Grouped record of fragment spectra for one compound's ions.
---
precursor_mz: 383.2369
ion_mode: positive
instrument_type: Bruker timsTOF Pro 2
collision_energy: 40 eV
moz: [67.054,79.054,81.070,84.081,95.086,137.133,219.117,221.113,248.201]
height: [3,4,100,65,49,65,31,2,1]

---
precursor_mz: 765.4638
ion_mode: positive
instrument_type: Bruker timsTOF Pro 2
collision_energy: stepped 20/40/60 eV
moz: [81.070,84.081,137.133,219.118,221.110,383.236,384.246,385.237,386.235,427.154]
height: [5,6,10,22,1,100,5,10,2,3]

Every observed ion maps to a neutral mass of 382.2296 from 383.2369 as [M+H]+, 382.2283 from 765.4638 as [2M+H]+.
{"formula": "C20H34N2O3S", "fragments": "from the [2M+H]+ precursor, 383.236 C20H35N2O3S+; 137.133 C10H17+; 84.081 C5H10N+; 81.070 C6H9+", "smiles": "O=C(C1CCC2CCCCC2C1)N1CCC(N2CCS(=O)(=O)CC2)CC1"}
